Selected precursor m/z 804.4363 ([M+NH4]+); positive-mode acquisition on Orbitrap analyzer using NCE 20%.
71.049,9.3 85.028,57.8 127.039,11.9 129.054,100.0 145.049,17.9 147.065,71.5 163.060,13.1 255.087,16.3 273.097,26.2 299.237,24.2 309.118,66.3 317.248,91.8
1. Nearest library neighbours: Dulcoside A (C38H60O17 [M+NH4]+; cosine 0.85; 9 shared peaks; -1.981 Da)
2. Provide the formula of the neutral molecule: C39H62O16
3. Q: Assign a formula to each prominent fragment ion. 317.248 C21H33O2+; 147.065 C6H11O4+; 129.054 C6H9O3+
4. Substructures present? ketone; alcohol; glycoside; steroid-type tetracycle
5. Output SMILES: OC1C(OC2OC(C)C(O)C(O)C2O)C(CO)OC(OC2CCC3(C)C(CCC4C5CC=C(C(C)=O)C5(C)CCC43)C2)C1OC1OC(CO)C(O)C(O)C1O
